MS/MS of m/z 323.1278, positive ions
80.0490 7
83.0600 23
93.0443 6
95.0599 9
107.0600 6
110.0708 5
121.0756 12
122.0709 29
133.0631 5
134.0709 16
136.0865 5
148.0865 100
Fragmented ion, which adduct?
[M+H]+
Possible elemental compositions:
C10H22ClF3N4S (-0.2 ppm), C13H18N6O2S (-2.1 ppm), C15H21F3O2S (-2.8 ppm), C8H21F3N6S2 (-5.0 ppm); 31 CHNOPSFCl formulas within 5 ppm
Determine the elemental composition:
C13H18N6O2S
Assigned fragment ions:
148.0865 C8H10N3+; 134.0709 C7H8N3+; 122.0709 C6H8N3+; 121.0756 C7H9N2+; 107.0600 C6H7N2+; 95.0599 C5H7N2+; 93.0443 C5H5N2+; 83.0600 C4H7N2+
Which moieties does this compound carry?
sulfonamide; imidazole
Predicted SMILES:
Cc1ccc(N2CC(N(C)S(=O)(=O)c3nccn3C)C2)nn1
Instrument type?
Orbitrap ID-X
Collision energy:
NCE 60%
